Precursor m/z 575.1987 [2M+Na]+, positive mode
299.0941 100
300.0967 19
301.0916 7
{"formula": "C13H16N4OS", "precursor_ion": "C26H32N8NaO2S2+", "fragments": "299.0941 C13H16N4NaOS+", "instrument": "Bruker timsTOF Pro 2", "collision_energy": "40 eV", "ccs": "236.0"}
